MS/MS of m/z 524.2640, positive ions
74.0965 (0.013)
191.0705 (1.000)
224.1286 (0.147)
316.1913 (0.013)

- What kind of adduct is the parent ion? [M+H]+
- Formulas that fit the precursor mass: C19H41F3N5O4PS (-0.3 ppm), C30H37NO7 (-0.5 ppm), C24H38FN7OS2 (+0.8 ppm), C22H43FN5O2PS2 (-2.4 ppm); 119 CHNOPSFCl formulas within 5 ppm
- Chemical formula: C30H37NO7
- Assign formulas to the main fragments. 224.1286 C12H18NO3+, 191.0705 C11H11O3+
- Sum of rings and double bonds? 13
- Connectivity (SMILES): CCN(CC)C(=O)CC(C)(C(=O)C=Cc1ccc(OC)c(OC)c1)C(=O)C=Cc1ccc(OC)c(OC)c1
- Which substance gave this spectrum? TML-6
- Instrument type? Orbitrap ID-X
- Energy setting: NCE 20
